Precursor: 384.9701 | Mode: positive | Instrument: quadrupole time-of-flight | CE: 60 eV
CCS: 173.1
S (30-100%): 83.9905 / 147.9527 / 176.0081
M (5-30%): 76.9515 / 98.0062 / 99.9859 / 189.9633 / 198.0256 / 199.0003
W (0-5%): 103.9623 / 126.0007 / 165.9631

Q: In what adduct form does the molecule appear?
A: [M+H]+
Q: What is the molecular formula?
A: C12H8ClF3N2O3S2
Q: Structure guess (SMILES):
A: O=C(CS(=O)(=O)c1nccs1)Nc1c(Cl)cccc1C(F)(F)F
